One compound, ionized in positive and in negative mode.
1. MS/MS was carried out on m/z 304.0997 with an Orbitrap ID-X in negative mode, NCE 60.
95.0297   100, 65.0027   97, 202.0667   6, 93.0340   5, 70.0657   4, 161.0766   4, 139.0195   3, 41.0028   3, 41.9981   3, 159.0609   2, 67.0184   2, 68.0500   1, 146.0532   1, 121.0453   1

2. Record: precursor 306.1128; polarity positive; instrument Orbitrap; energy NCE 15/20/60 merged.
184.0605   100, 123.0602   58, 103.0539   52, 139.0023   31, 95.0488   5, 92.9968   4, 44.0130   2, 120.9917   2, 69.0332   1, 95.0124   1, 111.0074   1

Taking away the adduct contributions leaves 305.1070 from 304.0997 as [M-H]-, 305.1055 from 306.1128 as [M+H]+.
{"formula": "C16H16FNO4", "fragments": "from the [M-H]- precursor, 95.0297 C6H4F-; 70.0657 C4H8N-; 65.0027 C4HO-", "name": "5-{ethyl[1-(4-fluorophenyl)ethyl]carbamoyl}furan-3-carboxylic acid", "smiles": "CCN(C(=O)c1cc(C(=O)O)co1)C(C)c1ccc(F)cc1"}
